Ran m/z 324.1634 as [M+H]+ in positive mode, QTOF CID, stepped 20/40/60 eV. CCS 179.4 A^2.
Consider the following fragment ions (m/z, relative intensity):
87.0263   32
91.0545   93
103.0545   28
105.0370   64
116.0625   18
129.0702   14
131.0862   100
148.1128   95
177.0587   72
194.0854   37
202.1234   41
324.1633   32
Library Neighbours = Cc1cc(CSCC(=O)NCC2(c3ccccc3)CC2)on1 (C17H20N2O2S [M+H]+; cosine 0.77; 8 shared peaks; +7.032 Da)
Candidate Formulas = C17H25NO3S (+1.9 ppm), C13H25NO8 (-5.9 ppm), C15H24F3NOS (+9.4 ppm), C13H27ClN3O2P (+9.8 ppm), C14H21N5O4 (-10.0 ppm); 28 CHNOPSFCl formulas within 10 ppm
Formula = C17H25NO3S
Fragments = 177.0587 C7H13O3S+; 148.1128 C10H14N+; 131.0862 C10H11+; 105.0370 C4H9OS+; 91.0545 C7H7+
Smiles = CC(C)CS(=O)(=O)CCC(=O)NCC1(c2ccccc2)CC1
